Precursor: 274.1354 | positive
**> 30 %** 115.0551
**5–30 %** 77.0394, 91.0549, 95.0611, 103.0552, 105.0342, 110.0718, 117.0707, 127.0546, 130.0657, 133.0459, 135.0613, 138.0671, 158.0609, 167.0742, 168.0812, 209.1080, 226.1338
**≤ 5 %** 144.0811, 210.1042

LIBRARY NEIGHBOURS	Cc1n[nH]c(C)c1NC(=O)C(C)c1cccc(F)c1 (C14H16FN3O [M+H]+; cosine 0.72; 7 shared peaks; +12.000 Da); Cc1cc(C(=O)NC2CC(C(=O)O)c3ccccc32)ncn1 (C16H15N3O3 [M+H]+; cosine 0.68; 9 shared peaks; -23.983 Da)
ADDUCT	[M+H]+
NEUTRAL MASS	273.1277
FORMULA	C15H16FN3O
PRECURSOR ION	C15H17FN3O+
SMILES	Cc1n[nH]c(C)c1NC(=O)C1CC1(F)c1ccccc1
INSTRUMENT	Bruker timsTOF Pro 2
COLLISION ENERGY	40 eV
CCS	169.2
